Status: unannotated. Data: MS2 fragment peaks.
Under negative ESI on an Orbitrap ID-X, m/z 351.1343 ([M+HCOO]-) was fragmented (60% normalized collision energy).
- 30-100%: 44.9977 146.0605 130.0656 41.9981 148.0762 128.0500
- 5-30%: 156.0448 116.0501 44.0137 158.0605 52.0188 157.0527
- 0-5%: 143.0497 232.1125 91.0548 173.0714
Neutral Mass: 306.1368
Precursor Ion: C20H19N2O4-
Fragments: 148.0762 C9H10NO-; 146.0605 C9H8NO-; 130.0656 C9H8N-; 128.0500 C9H6N-; 41.9981 CNO-
Diagnostic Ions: 41.9981 = cyanate
Formula: C19H18N2O2
Rdbe: 12
Groups: amide, alcohol, benzene ring, indole
Smiles: O=C(Cc1c[nH]c2ccccc12)NC1c2ccccc2CC1O
Name: N-[(1R,2S)-2-hydroxy-2,3-dihydro-1H-inden-1-yl]-2-(1H-indol-3-yl)acetamide
